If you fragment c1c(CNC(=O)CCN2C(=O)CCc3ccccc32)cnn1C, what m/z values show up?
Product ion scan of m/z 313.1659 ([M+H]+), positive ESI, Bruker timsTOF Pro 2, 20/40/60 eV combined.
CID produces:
<pre>
202.0869 | 0.16 = C12H12NO2+;
160.0761 | 0.13 = C10H10NO+;
148.0760 | 0.02 = C9H10NO+;
132.0814 | 0.17 = C9H10N+;
117.0576 | 0.03 = C8H7N+;
95.0607 | 1.00 = C5H7N2+
</pre>
Ion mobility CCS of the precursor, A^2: 179.1
